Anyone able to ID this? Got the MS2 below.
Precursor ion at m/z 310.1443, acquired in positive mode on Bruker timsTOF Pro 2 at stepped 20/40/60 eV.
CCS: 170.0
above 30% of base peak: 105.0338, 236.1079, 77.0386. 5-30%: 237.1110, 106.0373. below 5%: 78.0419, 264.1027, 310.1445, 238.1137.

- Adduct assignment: [M+H]+
- Monoisotopic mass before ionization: 309.1365
- Annotated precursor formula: C19H20NO3+
- Give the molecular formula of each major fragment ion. 236.1079 C16H14NO+; 105.0338 C7H5O+; 77.0386 C6H5+
- Peak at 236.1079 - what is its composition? C16H14NO+
- What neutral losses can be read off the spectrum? C3H6O2 (C3H6O2 (methyl acetate or propionic acid)) to 236.1079
- Indicative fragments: 105.0338 = benzoyl; 77.0386 = phenyl
- Which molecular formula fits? C19H19NO3
- Double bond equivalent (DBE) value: 11
- What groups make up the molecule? ester, amide, benzene ring
- Proposed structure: CCOC(=O)C1(NC(=O)c2ccccc2)Cc2ccccc2C1
